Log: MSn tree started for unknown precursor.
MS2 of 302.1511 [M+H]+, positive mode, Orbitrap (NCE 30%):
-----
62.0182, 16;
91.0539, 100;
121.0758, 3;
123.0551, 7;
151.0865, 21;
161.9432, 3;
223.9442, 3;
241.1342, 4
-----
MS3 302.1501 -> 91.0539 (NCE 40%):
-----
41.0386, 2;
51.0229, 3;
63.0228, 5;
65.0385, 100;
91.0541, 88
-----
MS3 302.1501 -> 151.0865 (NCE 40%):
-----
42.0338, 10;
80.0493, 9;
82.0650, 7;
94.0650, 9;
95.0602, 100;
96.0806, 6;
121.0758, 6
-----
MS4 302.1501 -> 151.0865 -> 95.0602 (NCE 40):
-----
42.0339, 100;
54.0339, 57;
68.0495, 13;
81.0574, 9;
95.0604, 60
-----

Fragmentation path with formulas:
C16H20N3O3+ -(C9H13N3O3)-> C7H7+
C16H20N3O3+ -(C8H9NO2)-> C8H11N2O+ -(C3H4O)-> C5H7N2+
formula	C16H19N3O3
smiles	Cn1cc(C2CCOC2C(=O)NOCc2ccccc2)cn1
name	rac-(2R,3R)-N-(benzyloxy)-3-(1-methyl-1H-pyrazol-4-yl)oxolane-2-carboxamide
